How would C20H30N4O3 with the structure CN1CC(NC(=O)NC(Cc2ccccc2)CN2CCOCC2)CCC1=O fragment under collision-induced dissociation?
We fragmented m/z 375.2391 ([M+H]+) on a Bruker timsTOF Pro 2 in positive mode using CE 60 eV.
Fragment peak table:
70.0649:3 84.0814:15 91.0544:100 98.0602:3 100.0762:30
112.0759:24 115.0544:8 117.0700:27 134.0970:4 154.0965:2
155.0817:5 204.1397:10
Collision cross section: 189.5
